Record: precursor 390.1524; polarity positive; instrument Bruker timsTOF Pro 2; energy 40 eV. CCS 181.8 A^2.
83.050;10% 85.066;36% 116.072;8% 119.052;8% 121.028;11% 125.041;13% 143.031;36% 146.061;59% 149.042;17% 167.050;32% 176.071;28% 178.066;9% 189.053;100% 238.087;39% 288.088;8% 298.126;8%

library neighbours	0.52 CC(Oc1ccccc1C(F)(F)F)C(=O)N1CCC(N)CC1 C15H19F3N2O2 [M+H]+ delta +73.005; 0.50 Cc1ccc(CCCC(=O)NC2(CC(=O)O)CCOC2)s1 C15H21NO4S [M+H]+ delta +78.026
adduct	[M+H]+
candidate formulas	C18H22F3NO5 (+0.3 ppm), C21H24FNO3S (-2.5 ppm), C15H23F4NO6 (-2.6 ppm), C14H26F3N3O2S2 (+8.4 ppm); 108 CHNOPSFCl formulas within 10 ppm
formula	C18H22F3NO5
fragments	189.053 C9H8F3O+, 143.031 C7H5F2O+, 121.028 C7H5O2+, 85.066 C5H9O+, 83.050 C5H7O+
rdbe	7
groups	carboxylic acid; amide; benzene ring; trifluoromethyl
smiles	CC(Oc1ccccc1C(F)(F)F)C(=O)N(CCC(=O)O)C1CCOCC1
